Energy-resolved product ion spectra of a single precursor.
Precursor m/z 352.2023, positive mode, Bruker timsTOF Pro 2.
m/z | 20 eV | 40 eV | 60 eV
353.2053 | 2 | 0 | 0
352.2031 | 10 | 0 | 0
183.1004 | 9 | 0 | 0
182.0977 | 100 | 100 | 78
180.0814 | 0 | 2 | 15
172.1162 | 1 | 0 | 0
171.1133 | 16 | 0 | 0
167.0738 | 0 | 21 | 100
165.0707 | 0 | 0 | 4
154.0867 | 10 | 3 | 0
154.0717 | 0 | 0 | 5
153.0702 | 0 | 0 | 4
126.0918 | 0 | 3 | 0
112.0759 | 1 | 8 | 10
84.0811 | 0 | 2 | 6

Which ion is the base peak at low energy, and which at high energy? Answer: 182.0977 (C13H12N+) and 167.0738 (C12H9N+), respectively.
adduct	[M+H]+
formula	C21H25N3O2
smiles	CC(=O)N1CCCC(C(=O)NC(C)c2ccc(-c3cccnc3)cc2)C1
name	1-acetyl-N-{1-[4-(pyridin-3-yl)phenyl]ethyl}piperidine-3-carboxamide
